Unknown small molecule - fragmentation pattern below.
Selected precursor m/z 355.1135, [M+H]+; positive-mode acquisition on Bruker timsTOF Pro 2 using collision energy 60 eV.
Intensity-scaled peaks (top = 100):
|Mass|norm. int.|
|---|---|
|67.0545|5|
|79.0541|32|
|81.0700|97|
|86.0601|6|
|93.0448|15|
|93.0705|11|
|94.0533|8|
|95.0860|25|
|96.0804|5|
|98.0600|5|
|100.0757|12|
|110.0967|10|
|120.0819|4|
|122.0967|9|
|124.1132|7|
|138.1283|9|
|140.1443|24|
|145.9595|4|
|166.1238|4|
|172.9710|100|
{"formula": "C15H23BrN4O", "smiles": "Cn1cc(Br)c(CNC(=O)N2CCC(C3CCCC3)C2)n1"}
